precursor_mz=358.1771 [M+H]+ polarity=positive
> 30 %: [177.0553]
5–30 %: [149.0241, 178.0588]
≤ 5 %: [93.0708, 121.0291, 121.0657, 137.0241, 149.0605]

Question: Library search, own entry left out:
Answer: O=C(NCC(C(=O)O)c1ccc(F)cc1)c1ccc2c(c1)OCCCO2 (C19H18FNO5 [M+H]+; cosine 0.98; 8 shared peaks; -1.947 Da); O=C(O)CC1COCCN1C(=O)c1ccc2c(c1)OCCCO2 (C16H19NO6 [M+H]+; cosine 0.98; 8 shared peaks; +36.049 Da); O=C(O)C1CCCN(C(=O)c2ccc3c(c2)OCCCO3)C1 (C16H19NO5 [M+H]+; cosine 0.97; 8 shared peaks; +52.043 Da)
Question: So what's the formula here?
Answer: C19H23N3O4
Question: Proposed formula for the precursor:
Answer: C19H24N3O4+
Question: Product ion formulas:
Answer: 177.0553 C10H9O3+; 149.0241 C8H5O3+
Question: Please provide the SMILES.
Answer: Cc1nnc(C2CCCN(C(=O)c3ccc4c(c3)OCCCO4)C2C)o1
Question: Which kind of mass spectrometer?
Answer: Bruker timsTOF Pro 2
Question: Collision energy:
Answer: 40 eV
Question: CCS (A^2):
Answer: 187.5
